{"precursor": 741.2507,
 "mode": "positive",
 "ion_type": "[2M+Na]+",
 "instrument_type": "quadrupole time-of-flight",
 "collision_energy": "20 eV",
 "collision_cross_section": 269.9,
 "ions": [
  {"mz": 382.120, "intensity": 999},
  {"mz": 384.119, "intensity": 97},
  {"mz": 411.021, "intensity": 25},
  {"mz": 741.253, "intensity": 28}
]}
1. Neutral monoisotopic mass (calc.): 359.1304
2. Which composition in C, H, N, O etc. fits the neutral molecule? C18H21N3O3S
3. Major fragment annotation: 382.120 C18H21N3NaO3S+
4. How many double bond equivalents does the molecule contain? 10
